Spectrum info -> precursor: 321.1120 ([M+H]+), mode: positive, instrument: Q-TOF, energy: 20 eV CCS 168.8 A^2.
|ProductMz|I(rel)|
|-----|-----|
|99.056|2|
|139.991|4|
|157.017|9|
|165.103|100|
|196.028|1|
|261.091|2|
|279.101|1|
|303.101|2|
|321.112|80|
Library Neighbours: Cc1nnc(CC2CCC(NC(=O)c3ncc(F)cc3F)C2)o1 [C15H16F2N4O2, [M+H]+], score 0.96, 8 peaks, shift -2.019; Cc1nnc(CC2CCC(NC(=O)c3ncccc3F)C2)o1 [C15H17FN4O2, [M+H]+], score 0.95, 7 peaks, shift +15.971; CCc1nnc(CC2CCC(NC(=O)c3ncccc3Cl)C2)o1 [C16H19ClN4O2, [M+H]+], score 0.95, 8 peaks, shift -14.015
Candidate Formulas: C12H17F5O4 (+0.1 ppm), C15H17ClN4O2 (+2.2 ppm), C17H17FO5 (-4.0 ppm), C11H23F2O4PS (+7.7 ppm), C18H13FN4O (-8.2 ppm); 70 CHNOPSFCl formulas within 10 ppm
Formula: C15H17ClN4O2
Fragments: 165.103 C9H13N2O+; 157.017 C6H6ClN2O+; 139.991 C6H3ClNO+
Name: 3-chloro-N-[(1S,3R)-3-[(5-methyl-1,3,4-oxadiazol-2-yl)methyl]cyclopentyl]pyridine-2-carboxamide
Smiles: Cc1nnc(CC2CCC(NC(=O)c3ncccc3Cl)C2)o1
